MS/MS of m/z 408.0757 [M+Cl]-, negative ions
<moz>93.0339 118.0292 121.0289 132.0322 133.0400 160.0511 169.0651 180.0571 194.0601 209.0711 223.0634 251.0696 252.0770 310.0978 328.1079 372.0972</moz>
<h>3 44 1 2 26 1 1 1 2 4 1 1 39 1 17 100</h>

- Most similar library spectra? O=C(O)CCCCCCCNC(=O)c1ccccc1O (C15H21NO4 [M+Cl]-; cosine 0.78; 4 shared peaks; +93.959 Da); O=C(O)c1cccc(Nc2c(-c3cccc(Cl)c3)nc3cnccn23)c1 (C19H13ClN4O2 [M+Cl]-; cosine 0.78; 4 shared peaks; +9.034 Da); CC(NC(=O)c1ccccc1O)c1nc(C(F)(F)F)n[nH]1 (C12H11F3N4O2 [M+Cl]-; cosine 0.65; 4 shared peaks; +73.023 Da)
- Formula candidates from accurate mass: C21H15N3O4 (+0.1 ppm), C13H25ClFN3O2S2 (+0.6 ppm), C14H15N9O2S (-1.7 ppm), C22H11N7 (-3.5 ppm); 62 CHNOPSFCl formulas within 5 ppm
- Determine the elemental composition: C21H15N3O4
- Fragmentation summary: 372.0972 C21H14N3O4-; 328.1079 C20H14N3O2-; 252.0770 C14H10N3O2-
- What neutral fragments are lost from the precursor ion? ClH (hydrogen chloride) to 372.0972
- Classification: Triazoles
- What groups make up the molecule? carboxylic acid, phenol, benzene ring
- What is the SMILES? O=C(O)c1ccc(-n2nc(-c3ccccc3O)nc2-c2ccccc2O)cc1
- Identified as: Deferasirox
- Instrument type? Orbitrap ID-X
- Collision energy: NCE 15/20/60 merged
